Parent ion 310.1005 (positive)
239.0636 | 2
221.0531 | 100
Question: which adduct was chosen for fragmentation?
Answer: [M+H]+
Question: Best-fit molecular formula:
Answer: C14H13F2N3O3
Question: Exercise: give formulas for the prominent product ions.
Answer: 221.0531 C11H7F2N2O+
Question: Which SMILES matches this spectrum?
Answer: Cc1cc(C(=O)OC(C)C(N)=O)nn1-c1ccc(F)cc1F
Question: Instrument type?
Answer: Bruker timsTOF Pro 2
Question: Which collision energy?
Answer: 20 eV
Question: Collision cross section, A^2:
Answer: 165.9
